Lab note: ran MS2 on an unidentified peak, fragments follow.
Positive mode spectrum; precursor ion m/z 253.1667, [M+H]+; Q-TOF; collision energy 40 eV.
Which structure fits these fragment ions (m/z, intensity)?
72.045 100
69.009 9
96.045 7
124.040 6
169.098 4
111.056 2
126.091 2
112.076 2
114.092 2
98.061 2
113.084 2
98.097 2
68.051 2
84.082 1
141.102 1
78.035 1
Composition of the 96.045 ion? C5H6NO+
Candidate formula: C12H20N4O2
Structure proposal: CC(C)c1noc(N2CCC(C(=O)N(C)C)C2)n1
